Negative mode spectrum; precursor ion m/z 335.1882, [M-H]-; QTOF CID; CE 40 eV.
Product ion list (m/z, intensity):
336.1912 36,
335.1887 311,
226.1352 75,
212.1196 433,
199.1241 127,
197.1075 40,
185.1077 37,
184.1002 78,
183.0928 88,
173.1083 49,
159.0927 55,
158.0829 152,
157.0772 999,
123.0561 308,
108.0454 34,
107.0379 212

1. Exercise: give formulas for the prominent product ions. 212.1196 C13H14N3-; 199.1241 C13H15N2-; 183.0928 C12H11N2-; 157.0772 C10H9N2-; 123.0561 C6H7N2O-
2. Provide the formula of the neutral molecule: C20H24N4O
3. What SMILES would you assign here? [nH]1c(C2CCCN(Cc3cccnc3OC)C2)nc2cc(C)ccc12
